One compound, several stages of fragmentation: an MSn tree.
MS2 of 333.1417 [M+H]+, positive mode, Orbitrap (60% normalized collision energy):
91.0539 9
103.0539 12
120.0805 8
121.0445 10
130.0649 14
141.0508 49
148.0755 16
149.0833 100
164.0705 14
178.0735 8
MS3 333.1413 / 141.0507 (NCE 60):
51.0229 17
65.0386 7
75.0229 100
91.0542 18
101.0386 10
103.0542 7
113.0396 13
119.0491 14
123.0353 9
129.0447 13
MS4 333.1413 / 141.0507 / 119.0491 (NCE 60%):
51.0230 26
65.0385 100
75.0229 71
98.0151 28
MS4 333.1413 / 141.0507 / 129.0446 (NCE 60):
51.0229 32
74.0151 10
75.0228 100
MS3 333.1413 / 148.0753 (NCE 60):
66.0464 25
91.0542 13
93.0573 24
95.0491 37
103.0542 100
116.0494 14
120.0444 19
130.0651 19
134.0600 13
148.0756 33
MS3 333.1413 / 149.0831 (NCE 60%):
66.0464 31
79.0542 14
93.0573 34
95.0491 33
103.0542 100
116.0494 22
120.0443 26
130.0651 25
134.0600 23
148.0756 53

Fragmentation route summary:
C18H19F2N2O2+, minus C10H12N2O2 gives C8H7F2+
C18H19F2N2O2+, minus C9H9F2NO gives C9H10NO+
C18H19F2N2O2+, minus C9H8F2NO gives C9H11NO+
Formula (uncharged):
C18H18F2N2O2
Please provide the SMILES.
O=C(NCCc1cccc(F)c1F)c1cc(=O)[nH]c2c1CCCC2
